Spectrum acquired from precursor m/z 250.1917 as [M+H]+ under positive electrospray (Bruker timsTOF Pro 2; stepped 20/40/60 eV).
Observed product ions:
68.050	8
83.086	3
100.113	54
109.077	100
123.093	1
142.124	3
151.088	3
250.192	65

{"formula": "C14H23N3O", "groups": "amide; pyrrolidine; pyrazole", "smiles": "Cc1n[nH]c(C)c1CCC(=O)N1CC(C)CC1C", "name": "3-(3,5-dimethyl-1H-pyrazol-4-yl)-1-(2,4-dimethylpyrrolidin-1-yl)propan-1-one"}
